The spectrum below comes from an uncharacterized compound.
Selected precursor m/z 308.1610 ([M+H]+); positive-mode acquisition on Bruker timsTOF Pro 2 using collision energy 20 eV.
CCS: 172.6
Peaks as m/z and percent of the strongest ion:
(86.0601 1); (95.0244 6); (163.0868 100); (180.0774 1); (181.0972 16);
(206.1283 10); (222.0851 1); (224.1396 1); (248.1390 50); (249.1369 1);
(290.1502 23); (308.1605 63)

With [M+H]+ as the ion type, we get M = 308.1610 - 1.0073 = 307.1537.
21 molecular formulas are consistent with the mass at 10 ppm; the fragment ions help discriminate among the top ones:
C15H21N3O4 +1.7 ppm, 100%
C13H26NO5P -3.7 ppm, 99%
C14H26ClNO4 -4.3 ppm, 99%
Equal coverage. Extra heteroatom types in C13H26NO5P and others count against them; C15H21N3O4 stands (+1.7 ppm, RDBE 7).
So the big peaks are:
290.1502 C15H20N3O3+, loss of water (H2O)
248.1390 C13H18N3O2+, loss of acetic acid (C2H4O2)
206.1283 C11H16N3O+, loss of C4H6O3
163.0868 C9H11N2O+, loss of C6H11NO3
95.0244 C4H3N2O+, loss of C11H19NO3
Product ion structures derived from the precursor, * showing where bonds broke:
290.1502 *C(=O)CC1COCCN1C(=O)c1ccn(C2CCCC2)n1
248.1390 *C1COCCN1C(=O)c1ccn(C2CCCC2)n1
206.1283 *CCN(*)C(=O)c1ccn(C2CCCC2)n1
163.0868 *C(=O)c1ccn(C2CCCC2)n1
Matched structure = 2-[4-(1-cyclopentyl-1H-pyrazole-3-carbonyl)morpholin-3-yl]acetic acid, C15H21N3O4, C1COCC(CC(=O)O)N1C(=O)c1ccn(C2CCCC2)n1
